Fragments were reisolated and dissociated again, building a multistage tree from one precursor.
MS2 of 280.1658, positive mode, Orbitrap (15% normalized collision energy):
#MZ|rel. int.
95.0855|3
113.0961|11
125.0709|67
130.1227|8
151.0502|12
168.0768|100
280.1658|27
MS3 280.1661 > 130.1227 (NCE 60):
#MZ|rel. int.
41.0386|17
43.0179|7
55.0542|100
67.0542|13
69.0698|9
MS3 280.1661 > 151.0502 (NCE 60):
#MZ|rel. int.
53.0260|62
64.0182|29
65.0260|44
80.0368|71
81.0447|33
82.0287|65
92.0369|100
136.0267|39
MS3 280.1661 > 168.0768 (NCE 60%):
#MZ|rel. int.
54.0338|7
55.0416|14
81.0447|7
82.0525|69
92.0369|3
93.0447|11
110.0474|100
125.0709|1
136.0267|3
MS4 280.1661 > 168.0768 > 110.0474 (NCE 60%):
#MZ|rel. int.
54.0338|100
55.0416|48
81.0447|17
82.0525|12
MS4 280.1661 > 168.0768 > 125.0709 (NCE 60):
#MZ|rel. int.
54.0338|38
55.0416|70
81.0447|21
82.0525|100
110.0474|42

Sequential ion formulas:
C14H22N3O3+ -(C7H6N2O2)-> C7H16NO+
C14H22N3O3+ -(C7H15NO)-> C7H7N2O2+
C14H22N3O3+ -(C7H12O)-> C7H10N3O2+ -(C2H4NO)-> C5H6N2O+
C14H22N3O3+ -(C7H12O)-> C7H10N3O2+ -(CHNO)-> C6H9N2O+
{"adduct": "[M+H]+", "formula": "C14H21N3O3", "smiles": "CCC1(NC(=O)Nc2cccnc2OC)CCOCC1"}
